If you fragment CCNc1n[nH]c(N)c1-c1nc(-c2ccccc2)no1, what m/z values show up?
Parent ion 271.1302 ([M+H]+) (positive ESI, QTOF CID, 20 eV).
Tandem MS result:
major | 153.0781, 243.0993 [C11H11N6O+], 271.1308 [C13H15N6O+]
moderate | 125.0470, 135.0677, 226.0727 [C11H8N5O+], 242.0918 [C11H10N6O+], 254.1042 [C13H12N5O+]
Collision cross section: 167.4
